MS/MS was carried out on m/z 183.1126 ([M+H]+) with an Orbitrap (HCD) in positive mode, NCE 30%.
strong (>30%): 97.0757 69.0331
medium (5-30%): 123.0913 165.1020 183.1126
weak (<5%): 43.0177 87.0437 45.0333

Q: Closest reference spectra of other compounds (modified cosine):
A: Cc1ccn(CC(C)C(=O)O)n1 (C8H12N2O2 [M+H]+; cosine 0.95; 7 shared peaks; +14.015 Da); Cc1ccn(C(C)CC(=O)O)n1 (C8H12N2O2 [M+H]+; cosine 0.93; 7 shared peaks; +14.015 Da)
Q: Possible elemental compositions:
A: C9H14N2O2 (-1.1 ppm), C4H15ClN6 (+3.6 ppm)
Q: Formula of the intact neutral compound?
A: C9H14N2O2
Q: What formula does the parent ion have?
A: C9H15N2O2+
Q: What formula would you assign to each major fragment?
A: 165.1020 C9H13N2O+; 123.0913 C7H11N2+; 97.0757 C5H9N2+; 87.0437 C4H7O2+; 69.0331 C4H5O+; 43.0177 C2H3O+
Q: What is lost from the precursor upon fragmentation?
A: H2O (water) to 165.1020; C2H4O2 (acetic acid) to 123.0913
Q: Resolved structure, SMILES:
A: C(=O)(O)CC(C)n1nc(C)cc1C
